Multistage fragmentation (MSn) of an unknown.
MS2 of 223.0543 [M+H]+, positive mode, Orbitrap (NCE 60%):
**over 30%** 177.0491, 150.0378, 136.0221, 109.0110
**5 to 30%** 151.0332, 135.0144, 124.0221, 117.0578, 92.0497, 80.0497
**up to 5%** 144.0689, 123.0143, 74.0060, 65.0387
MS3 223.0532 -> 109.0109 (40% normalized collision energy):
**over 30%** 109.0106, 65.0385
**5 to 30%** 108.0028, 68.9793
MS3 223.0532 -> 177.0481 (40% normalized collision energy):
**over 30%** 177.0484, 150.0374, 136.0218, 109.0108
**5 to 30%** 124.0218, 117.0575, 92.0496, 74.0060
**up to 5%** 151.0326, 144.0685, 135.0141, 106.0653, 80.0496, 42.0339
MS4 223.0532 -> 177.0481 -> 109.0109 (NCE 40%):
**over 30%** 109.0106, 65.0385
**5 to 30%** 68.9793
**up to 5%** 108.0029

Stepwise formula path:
C10H11N2O2S+ -(CH2O2)-> C9H9N2S+
Neutral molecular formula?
C10H10N2O2S
Structure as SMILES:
Cc1nc(-c2cc(C(=O)O)n(C)c2)cs1
